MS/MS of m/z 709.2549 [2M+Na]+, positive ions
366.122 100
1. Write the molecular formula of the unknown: C21H17N3O2
2. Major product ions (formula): 366.122 C21H17N3NaO2+
3. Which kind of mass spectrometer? Bruker timsTOF Pro 2
4. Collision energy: 20 eV
5. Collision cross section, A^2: 259.1
